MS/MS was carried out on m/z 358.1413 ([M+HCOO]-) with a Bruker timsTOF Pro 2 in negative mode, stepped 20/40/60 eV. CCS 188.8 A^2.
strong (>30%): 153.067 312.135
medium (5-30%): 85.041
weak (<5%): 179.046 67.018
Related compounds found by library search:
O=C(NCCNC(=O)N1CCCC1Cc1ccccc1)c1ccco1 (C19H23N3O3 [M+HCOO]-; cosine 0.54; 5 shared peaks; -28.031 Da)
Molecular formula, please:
C17H19N3O3
Report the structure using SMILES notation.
O=C(NCCNC(=O)c1ccco1)NC1CCc2ccccc21
